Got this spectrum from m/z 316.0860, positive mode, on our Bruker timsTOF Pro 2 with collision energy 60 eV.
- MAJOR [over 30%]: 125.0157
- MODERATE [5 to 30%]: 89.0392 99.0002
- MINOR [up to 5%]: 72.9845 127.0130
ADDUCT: [M+H]+
CANDIDATE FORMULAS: C14H10F5N3 (-2.4 ppm), C7H16ClFN7O2P (+3.7 ppm), C9H16F3N5S2 (-3.8 ppm), C16H14ClN3O2 (+4.0 ppm), C11H20ClFNO4P (-4.8 ppm); 52 CHNOPSFCl formulas within 10 ppm
FORMULA: C16H14ClN3O2
DIAGNOSTIC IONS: 125.0157 = chlorobenzyl
RDBE: 11
SMILES: Cc1cc(C(=O)O)c2c(C)nn(Cc3ccccc3Cl)c2n1
